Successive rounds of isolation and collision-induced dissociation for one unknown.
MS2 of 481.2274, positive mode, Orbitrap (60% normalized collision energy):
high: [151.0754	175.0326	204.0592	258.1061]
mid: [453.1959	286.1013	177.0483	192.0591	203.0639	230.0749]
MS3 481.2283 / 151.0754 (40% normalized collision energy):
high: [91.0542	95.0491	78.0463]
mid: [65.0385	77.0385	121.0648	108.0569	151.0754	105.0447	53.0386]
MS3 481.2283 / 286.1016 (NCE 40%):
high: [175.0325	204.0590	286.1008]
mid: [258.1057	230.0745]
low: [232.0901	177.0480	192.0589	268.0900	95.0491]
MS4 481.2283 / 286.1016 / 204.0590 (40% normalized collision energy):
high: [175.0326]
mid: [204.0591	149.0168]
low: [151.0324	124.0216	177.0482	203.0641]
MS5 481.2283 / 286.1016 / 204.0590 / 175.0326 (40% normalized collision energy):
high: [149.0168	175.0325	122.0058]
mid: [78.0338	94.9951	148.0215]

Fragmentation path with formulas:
C26H33N4O3S+, minus C17H22N4OS gives C9H11O2+
C26H33N4O3S+, minus C11H17NO2 gives C15H16N3OS+, minus C5H6O gives C10H10N3S+, minus CH3N gives C9H7N2S+
By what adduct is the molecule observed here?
[M+H]+
Predicted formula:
C26H32N4O3S
Exam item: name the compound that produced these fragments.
1-{2-CYCLOBUTYL-5-METHYLTHIENO[3,4-D]PYRIMIDIN-4-YL}-N-[(3,5-DIMETHOXYPHENYL)METHYL]PIPERIDINE-4-CARBOXAMIDE
Give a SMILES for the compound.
COc1cc(CNC(=O)C2CCN(c3nc(C4CCC4)nc4csc(C)c34)CC2)cc(OC)c1
